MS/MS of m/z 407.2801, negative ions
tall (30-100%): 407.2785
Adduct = [M-H]-
Formula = C24H40O5
Instrument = Orbitrap ID-X
Collision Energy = NCE 20%
